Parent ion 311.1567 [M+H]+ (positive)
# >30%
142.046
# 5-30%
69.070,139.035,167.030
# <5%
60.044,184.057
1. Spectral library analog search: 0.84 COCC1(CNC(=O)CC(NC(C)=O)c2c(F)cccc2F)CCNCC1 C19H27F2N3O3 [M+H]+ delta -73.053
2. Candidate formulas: C16H20F2N2O2 (+0.4 ppm), C11H26N4O2S2 (-0.9 ppm), C11H20F6N2O (+4.6 ppm), C14H25F2O3P (-4.9 ppm); 16 CHNOPSFCl formulas within 5 ppm
3. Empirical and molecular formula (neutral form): C16H20F2N2O2
4. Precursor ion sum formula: C16H21F2N2O2+
5. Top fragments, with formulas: 167.030 C9H5F2O+, 142.046 C7H6F2N+, 139.035 C8H5F2+, 69.070 C5H9+, 60.044 C2H6NO+
6. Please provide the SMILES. CC(=O)NC(CC(=O)NC1CCCC1)c1c(F)cccc1F
7. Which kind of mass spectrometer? Orbitrap ID-X
8. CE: 60% (normalized)
